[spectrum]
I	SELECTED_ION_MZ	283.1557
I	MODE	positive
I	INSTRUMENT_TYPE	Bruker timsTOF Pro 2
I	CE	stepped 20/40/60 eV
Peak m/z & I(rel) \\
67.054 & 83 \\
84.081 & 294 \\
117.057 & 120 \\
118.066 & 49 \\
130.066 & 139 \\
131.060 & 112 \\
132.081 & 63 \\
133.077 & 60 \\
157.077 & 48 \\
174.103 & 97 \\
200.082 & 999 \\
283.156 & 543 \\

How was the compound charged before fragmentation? [M+H-CH3OH]+. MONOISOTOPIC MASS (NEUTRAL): 314.1743. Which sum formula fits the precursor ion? C16H19N4O+. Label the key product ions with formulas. 200.082 C11H10N3O+, 174.103 C10H12N3+, 157.077 C10H9N2+, 84.081 C5H10N+, 67.054 C5H7+. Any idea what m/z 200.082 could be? C11H10N3O+. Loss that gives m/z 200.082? C5H9N. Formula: C17H22N4O2. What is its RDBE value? 9. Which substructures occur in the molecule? methoxy; urea; benzene ring; pyrazole. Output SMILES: COC1(CNC(=O)Nc2cc(C)n(-c3ccccc3)n2)CCC1.
